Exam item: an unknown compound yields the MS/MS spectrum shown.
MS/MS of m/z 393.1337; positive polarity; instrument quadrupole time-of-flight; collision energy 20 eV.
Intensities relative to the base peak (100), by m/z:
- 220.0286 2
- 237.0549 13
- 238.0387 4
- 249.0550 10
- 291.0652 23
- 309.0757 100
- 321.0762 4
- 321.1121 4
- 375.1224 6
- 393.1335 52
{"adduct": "[M+H]+", "formula": "C18H21ClN4O4", "smiles": "Cc1nc(C(=O)N(CCC(=O)O)C2CCOCC2)nn1-c1ccccc1Cl"}
